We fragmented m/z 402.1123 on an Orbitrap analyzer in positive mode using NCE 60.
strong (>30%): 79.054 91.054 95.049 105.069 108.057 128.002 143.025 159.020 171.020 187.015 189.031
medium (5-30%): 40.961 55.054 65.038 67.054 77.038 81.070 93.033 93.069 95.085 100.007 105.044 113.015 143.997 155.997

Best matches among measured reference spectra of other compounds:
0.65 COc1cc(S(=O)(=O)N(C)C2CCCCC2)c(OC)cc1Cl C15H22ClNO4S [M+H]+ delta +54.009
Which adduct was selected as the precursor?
[M+H]+
Calc. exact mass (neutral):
401.1064
Suggest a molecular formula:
C18H24ClNO5S
For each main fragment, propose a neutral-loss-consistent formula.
171.020 C8H8ClO2+, 159.020 C7H8ClO2+, 143.025 C7H8ClO+, 113.015 C6H6Cl+, 105.069 C8H9+, 95.049 C6H7O+, 91.054 C7H7+, 79.054 C6H7+
Any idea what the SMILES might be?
COc1cc(Cl)c(S(=O)(=O)N2CC3(CCOCC3)C2C2CC2)cc1OC
